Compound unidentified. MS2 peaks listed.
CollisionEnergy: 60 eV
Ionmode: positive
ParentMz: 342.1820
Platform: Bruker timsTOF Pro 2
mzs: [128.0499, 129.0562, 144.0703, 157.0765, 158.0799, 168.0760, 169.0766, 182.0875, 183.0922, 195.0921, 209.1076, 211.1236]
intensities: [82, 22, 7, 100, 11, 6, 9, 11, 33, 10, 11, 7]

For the [M+H]+ case the neutral comes to 342.1820 - 1.0073 = 341.1747 Da.
My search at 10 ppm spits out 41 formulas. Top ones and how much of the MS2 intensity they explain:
C12H23N9OS +0.3 ppm, 79%
C19H23N3O3 +2.3 ppm, 96%
C17H20FN7 -5.0 ppm, 91%
C12H20FN9O2 +6.8 ppm, 86%
In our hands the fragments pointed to C19H23N3O3: +2.3 ppm, RDBE 10.
Annotated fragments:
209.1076 C14H13N2+, loss of C5H11NO3
195.0921 C13H11N2+, loss of C6H13NO3
183.0922 C12H11N2+, loss of C7H13NO3
157.0765 C10H9N2+, loss of C9H15NO3
128.0499 C9H6N+, loss of C10H18N2O3
Possible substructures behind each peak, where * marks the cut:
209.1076 *C1CCN(c2ccc3ccccc3n2)CC1
195.0921 *CCN(CC*)c1ccc2ccccc2n1
128.0499 *c1ccc2ccccc2n1
Thus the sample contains ethyl 2-{[1-(quinolin-2-yl)piperidin-4-yl]formamido}acetate (C19H23N3O3), drawn as CCOC(=O)CNC(=O)C1CCN(c2ccc3ccccc3n2)CC1.
